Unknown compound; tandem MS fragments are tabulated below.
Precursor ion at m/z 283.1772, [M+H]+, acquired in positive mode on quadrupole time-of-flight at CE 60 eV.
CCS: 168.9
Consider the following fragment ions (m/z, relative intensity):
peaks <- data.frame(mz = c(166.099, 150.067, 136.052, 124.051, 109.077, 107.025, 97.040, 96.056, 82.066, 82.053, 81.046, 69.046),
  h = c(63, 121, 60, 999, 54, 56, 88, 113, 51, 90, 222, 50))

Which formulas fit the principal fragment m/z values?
150.067 C7H8N3O+; 124.051 C5H6N3O+; 96.056 C4H6N3+; 82.053 C4H6N2+; 81.046 C4H5N2+
Single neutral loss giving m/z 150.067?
C6H15NO2
Identify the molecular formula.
C13H22N4O3
List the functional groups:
alcohol; urea; pyrazole
Give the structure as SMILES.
N(C(=O)NC1(CO)CCOC1)c1cn(C)nc1C(C)C
